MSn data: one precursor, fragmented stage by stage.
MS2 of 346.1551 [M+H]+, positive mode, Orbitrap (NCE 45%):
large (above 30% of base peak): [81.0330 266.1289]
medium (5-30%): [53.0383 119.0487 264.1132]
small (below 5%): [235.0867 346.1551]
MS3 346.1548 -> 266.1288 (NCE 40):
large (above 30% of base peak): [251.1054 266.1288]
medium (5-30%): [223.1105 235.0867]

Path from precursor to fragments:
C21H20N3O2+ -(C5H4O)-> C16H16N3O+
Formula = C21H19N3O2
Name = N-[(FURAN-2-YL)METHYL]-2-(4-METHOXYPHENYL)-N-METHYLQUINAZOLIN-4-AMINE
Smiles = n1c(-c2ccc(OC)cc2)nc(N(C)Cc2ccco2)c2ccccc12
